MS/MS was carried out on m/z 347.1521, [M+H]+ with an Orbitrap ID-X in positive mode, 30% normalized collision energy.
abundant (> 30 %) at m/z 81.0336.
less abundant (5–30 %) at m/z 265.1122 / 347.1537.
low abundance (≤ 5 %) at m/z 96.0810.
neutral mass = 346.1448
formula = C19H23ClN2O2
fragments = 81.0336 C5H5O+
smiles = C(c1ccco1)N1CCC(CNC(=O)Cc2ccc(Cl)cc2)CC1
